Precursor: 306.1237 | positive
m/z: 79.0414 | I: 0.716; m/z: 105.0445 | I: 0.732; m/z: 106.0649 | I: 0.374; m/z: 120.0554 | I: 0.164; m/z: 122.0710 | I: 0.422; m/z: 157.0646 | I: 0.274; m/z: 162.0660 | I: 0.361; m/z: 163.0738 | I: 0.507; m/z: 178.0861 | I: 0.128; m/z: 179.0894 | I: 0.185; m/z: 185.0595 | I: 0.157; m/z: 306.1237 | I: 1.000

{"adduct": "[M+H]+", "neutral_mass": "305.1164", "formula": "C18H15N3O2", "precursor_ion": "C18H16N3O2+", "fragments": "163.0738 C8H9N3O+; 105.0445 C6H5N2+; 79.0414 C5H5N+", "smiles": "C(=NNC(=O)COc1cccc2ccccc12)c1cccnc1", "name": "2-(1-Naphthyloxy)-N'-(3-pyridylmethylene)acethydrazide", "instrument": "Orbitrap ID-X", "collision_energy": "merged NCE 20/30/60"}
